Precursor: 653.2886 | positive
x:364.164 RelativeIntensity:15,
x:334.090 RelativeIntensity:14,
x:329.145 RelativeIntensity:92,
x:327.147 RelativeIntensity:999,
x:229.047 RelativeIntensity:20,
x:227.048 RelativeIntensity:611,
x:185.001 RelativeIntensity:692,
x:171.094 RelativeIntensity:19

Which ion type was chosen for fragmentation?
[2M+H]+
Which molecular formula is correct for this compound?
C16H23ClN2O3
What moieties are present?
amide, methoxy, secondary amine, benzene ring, piperazine, aryl chloride
Compound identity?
1-[3-chloro-5-methoxy-4-(propan-2-yloxy)benzoyl]-3-methylpiperazine
What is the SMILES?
COc1cc(C(=O)N2CCNC(C)C2)cc(Cl)c1OC(C)C
MS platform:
Bruker timsTOF Pro 2
CE:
40 eV
Collision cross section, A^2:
248.8
